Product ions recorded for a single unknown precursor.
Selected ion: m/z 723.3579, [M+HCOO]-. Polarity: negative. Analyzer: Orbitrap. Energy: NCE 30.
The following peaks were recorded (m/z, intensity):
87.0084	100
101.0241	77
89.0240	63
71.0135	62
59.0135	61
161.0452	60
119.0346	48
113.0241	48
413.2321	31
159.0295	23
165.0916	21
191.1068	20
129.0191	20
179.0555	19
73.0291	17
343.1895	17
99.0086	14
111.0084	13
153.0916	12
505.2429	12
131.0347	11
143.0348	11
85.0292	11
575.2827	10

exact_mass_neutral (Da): 678.3615
Composition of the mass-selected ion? C37H55O14-
Fragment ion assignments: 101.0241 C4H5O3-; 89.0240 C3H5O3-; 87.0084 C3H3O3-
m/z 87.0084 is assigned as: C3H3O3-
m/z 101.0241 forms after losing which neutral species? C33H50O11
Key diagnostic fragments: 113.0241 = hexuronic-acid or hexose ring fragment; 59.0135 = acetate or sugar cross-ring ion
Which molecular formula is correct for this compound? C36H54O12
Rings/DBs: 10
Name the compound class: Steroids and steroid derivatives / Steroidal glycosides
NP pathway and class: Terpenoids / Triterpenoids
Q: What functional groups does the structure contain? ketone, alcohol, glycoside, steroid-type tetracycle
Identify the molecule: arvenin III
2D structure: CC(C)(O)C=CC(=O)C(C)(O)C1C(O)CC2(C)C3CC=C4C(CC(OC5OC(CO)C(O)C(O)C5O)C(=O)C4(C)C)C3(C)C(=O)CC12C
